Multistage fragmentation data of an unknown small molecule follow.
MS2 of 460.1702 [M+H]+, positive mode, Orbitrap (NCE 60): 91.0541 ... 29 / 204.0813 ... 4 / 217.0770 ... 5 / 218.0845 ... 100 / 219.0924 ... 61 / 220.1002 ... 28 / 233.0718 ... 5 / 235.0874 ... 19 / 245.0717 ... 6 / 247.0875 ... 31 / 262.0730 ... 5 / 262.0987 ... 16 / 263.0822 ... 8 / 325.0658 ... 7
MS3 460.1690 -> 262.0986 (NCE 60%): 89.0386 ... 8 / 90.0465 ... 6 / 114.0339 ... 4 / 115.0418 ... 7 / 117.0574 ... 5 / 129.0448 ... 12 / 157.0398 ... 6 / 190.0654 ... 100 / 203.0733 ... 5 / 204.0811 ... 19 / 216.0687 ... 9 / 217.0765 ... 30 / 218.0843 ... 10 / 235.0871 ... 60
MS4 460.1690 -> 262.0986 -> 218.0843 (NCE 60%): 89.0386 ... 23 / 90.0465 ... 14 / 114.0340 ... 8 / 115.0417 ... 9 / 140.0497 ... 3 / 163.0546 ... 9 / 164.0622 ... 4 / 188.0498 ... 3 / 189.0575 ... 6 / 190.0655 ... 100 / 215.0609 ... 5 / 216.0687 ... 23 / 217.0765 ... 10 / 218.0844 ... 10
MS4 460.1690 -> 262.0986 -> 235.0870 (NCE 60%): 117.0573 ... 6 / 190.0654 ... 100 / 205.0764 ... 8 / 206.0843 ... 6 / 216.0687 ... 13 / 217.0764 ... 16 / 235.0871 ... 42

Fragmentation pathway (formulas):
C26H26N3O3S+ -(C10H14O2S)-> C16H12N3O+ -(CH2NO)-> C15H10N2+
C26H26N3O3S+ -(C10H14O2S)-> C16H12N3O+ -(CHN)-> C15H11N2O+
FORMULA: C26H25N3O3S
CLASS: Organoheterocyclic compounds > Quinolines and derivatives > Phenylquinolines
NAME: Pavinetant
SMILES: CCC(NC(=O)c1c(NS(C)(=O)=O)c(-c2ccccc2)nc2ccccc12)c1ccccc1
